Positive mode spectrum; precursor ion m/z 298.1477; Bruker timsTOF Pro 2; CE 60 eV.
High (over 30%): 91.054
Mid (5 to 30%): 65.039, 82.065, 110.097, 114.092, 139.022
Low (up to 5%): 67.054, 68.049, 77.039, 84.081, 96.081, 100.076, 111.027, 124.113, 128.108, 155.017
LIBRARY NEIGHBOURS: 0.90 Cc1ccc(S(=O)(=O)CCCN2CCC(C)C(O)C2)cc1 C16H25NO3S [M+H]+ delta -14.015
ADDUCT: [M+H]+
FORMULA: C15H23NO3S
FRAGMENTS: 139.022 C7H7OS+; 114.092 C6H12NO+; 110.097 C7H12N+; 100.076 C5H10NO+; 91.054 C7H7+; 82.065 C5H8N+; 65.039 C5H5+
NAME: 5-methyl-1-[3-(4-methylbenzenesulfonyl)propyl]pyrrolidin-3-ol
SMILES: Cc1ccc(S(=O)(=O)CCCN2CC(O)CC2C)cc1
